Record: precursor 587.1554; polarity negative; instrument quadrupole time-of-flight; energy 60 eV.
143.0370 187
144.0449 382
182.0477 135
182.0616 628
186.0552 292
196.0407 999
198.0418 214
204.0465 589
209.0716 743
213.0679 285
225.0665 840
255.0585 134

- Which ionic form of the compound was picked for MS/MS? [2M-H]-
- Formula: C14H12F2N2O3
- Major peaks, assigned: 225.0665 C13H9N2O2-; 209.0716 C13H9N2O-; 196.0407 C12H6NO2-
- Identify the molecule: 2-[3-(difluoromethyl)-3-hydroxyazetidine-1-carbonyl]-1,4-dihydroquinolin-4-one
- SMILES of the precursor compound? O=C(c1cc(=O)c2ccccc2[nH]1)N1CC(O)(C(F)F)C1
